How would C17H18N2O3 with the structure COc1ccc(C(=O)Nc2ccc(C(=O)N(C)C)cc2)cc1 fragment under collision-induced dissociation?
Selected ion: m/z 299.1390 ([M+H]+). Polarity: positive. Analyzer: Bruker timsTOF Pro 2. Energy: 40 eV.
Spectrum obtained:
big peaks [30-100%] at m/z 135.0447.
mid-size peaks [5-30%] at m/z 72.0445; 107.0494; 77.0387.
small peaks [0-5%] at m/z 121.0288; 92.0260.
